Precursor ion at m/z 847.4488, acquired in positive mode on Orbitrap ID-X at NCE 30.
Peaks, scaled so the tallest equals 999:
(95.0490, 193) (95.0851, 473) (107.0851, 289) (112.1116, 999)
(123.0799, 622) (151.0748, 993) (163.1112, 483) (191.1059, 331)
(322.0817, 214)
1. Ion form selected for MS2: [M+H]+
2. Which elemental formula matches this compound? C46H62N4O11
3. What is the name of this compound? Rifabutin
4. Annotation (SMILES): C1(=O)C2=C3NC4(CCN(CC(C)C)CC4)N=C3c3c1c(O)c(C)c1c3C(=O)C(C)(OC=CC(OC)C(C)C(OC(C)=O)C(C)C(O)C(C)C(O)C(C)C=CC=C(C)C(=O)N2)O1
